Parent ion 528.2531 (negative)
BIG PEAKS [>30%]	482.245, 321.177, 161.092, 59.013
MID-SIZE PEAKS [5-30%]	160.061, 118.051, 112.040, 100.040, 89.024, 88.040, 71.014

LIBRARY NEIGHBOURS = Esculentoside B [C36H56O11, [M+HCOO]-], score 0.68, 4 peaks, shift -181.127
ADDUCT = [M+HCOO]-
FORMULA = C18H37N5O10
FRAGMENTS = 482.245 C18H36N5O10-; 321.177 C12H25N4O6-; 59.013 C2H3O2-
DIAGNOSTIC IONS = 59.013 = acetate or sugar cross-ring ion
SMILES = NCC1OC(OC2C(N)CC(N)C(OC3OC(CO)C(O)C(N)C3O)C2O)C(N)C(O)C1O
NAME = bekanamycin
MAIN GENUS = Streptomyces
INSTRUMENT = Orbitrap ID-X, MSn scans merged into one pseudo-MS2
COLLISION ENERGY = NCE 15/20/40/60 merged
